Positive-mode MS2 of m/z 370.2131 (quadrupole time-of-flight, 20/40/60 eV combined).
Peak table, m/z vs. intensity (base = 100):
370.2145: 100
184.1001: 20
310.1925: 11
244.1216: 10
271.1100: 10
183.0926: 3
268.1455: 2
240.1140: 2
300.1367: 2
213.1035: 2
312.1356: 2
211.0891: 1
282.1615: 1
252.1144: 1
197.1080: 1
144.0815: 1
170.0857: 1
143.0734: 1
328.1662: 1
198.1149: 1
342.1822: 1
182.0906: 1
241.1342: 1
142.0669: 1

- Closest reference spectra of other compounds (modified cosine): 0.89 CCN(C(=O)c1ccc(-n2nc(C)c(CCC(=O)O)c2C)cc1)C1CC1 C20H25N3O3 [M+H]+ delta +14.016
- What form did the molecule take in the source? [M+H]+
- Formula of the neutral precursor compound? C21H27N3O3
- What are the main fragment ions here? 310.1925 C19H24N3O+; 244.1216 C14H16N2O2+; 184.1001 C12H12N2+
- SMILES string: CCCN(C(=O)c1ccc(-n2nc(C)c(CCC(=O)O)c2C)cc1)C1CC1
